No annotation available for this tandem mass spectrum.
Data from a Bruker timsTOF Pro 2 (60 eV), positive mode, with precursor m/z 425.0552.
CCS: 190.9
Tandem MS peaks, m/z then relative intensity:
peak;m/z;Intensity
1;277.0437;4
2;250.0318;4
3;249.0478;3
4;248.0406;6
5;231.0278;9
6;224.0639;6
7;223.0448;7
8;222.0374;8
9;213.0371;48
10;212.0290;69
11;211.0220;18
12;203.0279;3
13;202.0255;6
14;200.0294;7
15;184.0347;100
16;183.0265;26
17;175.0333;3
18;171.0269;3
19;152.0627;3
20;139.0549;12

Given [M+H]+, one obtains M = 425.0552 - 1.0073 = 424.0479 Da.
326 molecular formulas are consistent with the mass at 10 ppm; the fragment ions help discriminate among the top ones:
C17H6F2N8O4 -0.2 ppm, 100%
C13H11F3N4O9 +0.3 ppm, 100%
C17H14F2N4O3S2 +0.9 ppm, 100%
Coverage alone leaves C17H14F2N4O3S2 and C17H6F2N8O4 tied. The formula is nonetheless C17H14F2N4O3S2 (+0.9 ppm, RDBE 12).
Main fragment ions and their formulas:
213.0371 C13H9OS+, loss of C4H6F2N4O2S
203.0279 C10H7N2OS+, loss of C7H8F2N2O2S
183.0265 C12H7S+, loss of C5H8F2N4O3S
Fragment-to-structure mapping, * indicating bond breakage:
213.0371 *C(=O)c1ccccc1Sc1ccc(*)cc1
183.0265 *c1ccc(Sc2ccccc2*)cc1
What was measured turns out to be NS(=O)(=O)c1ccc(Sc2ccccc2C(=O)Nc2cnn(C(F)F)c2)cc1, i.e. C17H14F2N4O3S2.
